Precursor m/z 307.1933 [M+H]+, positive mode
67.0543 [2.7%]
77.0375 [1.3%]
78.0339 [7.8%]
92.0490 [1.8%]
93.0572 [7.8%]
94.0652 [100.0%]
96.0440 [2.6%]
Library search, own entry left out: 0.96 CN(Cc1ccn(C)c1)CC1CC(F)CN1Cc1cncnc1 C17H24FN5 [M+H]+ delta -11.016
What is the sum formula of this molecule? C16H23FN4O
Any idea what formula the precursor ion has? C16H24FN4O+
Report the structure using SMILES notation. Cc1cc(CN2CC(F)CC2CNCc2ccn(C)c2)on1
Instrument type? Bruker timsTOF Pro 2
Which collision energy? 60 eV
CCS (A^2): 168.6
